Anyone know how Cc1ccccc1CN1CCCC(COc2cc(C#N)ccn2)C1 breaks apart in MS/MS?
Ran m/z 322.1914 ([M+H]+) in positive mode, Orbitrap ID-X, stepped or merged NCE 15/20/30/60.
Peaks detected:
MAJOR [over 30%] | 322.1915 [C20H24N3O+],202.1590 [C14H20N+],105.0695 [C8H9+]
MODERATE [5 to 30%] | 91.0538 [C7H7+],79.0538 [C6H7+]
MINOR [up to 5%] | 103.0539 [C8H7+],98.0961 [C6H12N+],95.0488 [C6H7O+]
